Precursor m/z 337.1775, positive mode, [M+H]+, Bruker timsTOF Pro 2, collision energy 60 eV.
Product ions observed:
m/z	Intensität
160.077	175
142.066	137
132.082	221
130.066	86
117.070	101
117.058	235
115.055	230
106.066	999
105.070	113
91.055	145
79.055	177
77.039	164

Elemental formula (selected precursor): C18H21N6O+
Which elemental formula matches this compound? C18H20N6O
Double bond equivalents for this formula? 12
SMILES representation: Cn1ncc2c(NCc3cccc(NC(=O)C4CCC4)c3)ncnc21
